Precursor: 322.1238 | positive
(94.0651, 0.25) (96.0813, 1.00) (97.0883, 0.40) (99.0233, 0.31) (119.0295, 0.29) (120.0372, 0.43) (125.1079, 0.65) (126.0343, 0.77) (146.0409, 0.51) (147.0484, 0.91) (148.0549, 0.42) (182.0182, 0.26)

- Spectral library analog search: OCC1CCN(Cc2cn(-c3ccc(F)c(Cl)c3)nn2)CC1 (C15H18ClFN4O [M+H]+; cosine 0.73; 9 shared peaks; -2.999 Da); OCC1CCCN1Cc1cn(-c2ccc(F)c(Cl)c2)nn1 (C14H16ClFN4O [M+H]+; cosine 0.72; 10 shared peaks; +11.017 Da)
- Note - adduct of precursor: [M+H]+
- Candidate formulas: C14H24ClNO3S (-0.1 ppm), C15H17ClFN5 (+2.7 ppm), C23H15NO (+3.6 ppm); 50 CHNOPSFCl formulas within 10 ppm
- Anyone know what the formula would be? C15H17ClFN5
- Identify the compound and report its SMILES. Fc1ccc(-n2cc(CN3CCC4CNCC43)nn2)cc1Cl
- Instrument: Bruker timsTOF Pro 2
- Collision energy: 60 eV
- Collision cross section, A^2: 177.5
